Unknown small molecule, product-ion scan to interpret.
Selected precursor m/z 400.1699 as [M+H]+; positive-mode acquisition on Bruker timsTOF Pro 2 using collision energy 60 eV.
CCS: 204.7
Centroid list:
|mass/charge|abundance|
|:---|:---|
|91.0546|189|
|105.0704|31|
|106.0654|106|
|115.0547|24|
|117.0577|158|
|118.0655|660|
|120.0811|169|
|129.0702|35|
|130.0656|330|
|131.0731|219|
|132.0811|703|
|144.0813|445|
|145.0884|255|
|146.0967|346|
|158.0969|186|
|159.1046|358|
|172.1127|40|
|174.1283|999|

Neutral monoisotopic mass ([M+H]+): 400.1699 - 1.0073 = 399.1626 Da
Elemental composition C21H25N3O3S (+2.4 ppm, RDBE 11), picked from 107 formulas within 10 ppm.
Taking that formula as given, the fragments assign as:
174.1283 C12H16N+, loss of C9H10N2O3S
159.1046 C11H13N+, loss of C10H13N2O3S
146.0967 C10H12N+, loss of C11H14N2O3S
144.0813 C10H10N+, loss of C11H16N2O3S
132.0811 C9H10N+, loss of C12H16N2O3S
130.0656 C9H8N+, loss of C12H18N2O3S
118.0655 C8H8N+, loss of C13H18N2O3S
Structural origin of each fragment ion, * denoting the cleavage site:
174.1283 *CN1CCCCCc2ccccc21
159.1046 *N1CCCCCc2ccccc21
118.0655 *c1ccc2c(c1)CCN2*
The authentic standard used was 1-[2-(1,2,3,4,5,6-hexahydro-1-benzazocin-1-yl)acetyl]-2,3-dihydro-1H-indole-5-sulfonamide, C21H25N3O3S, SMILES C1CCCCN(CC(=O)N2CCc3cc(S(N)(=O)=O)ccc32)c2ccccc21.
